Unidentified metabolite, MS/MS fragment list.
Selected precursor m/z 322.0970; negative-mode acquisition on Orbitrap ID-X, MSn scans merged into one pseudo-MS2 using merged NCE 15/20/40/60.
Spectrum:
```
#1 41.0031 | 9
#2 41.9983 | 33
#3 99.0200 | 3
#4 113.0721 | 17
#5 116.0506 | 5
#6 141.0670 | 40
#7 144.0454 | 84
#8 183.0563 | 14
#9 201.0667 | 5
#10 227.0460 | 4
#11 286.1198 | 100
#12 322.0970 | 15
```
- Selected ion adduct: [M+Cl]-
- Candidate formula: C15H17N3O3
- SMILES: CC(C)NC(=O)CNC(=O)c1ccnc(-c2ccco2)c1
